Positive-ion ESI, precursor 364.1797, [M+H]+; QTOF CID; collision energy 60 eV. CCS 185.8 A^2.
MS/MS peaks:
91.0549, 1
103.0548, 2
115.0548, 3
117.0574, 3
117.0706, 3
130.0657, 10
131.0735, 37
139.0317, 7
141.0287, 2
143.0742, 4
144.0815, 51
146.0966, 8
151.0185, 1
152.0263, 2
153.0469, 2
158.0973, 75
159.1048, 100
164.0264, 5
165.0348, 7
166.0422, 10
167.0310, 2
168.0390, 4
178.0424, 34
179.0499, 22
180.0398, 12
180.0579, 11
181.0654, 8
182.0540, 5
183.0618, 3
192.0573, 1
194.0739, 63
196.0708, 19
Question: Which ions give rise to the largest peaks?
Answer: 194.0739 C11H13ClN+; 159.1048 C11H13N+; 158.0973 C11H12N+; 144.0815 C10H10N+; 131.0735 C9H9N+
Question: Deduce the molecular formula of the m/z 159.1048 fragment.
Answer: C11H13N+
Question: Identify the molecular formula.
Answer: C19H26ClN3O2
Question: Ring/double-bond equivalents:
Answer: 8
Question: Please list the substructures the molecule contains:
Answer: amide; aniline nitrogen; benzene ring; piperidine; aryl chloride
Question: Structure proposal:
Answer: CC(=O)NC1CCCN(C(=O)CN2CCCc3ccc(Cl)c(C)c32)C1
